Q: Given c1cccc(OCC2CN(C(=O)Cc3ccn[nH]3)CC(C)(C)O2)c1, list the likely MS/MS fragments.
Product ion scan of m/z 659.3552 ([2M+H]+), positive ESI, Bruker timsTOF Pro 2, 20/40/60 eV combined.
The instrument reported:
BEGIN PEAKS
(133.064, 20)
(204.141, 30)
(222.150, 74)
(258.124, 31)
(312.171, 212)
(330.182, 999)
END PEAKS
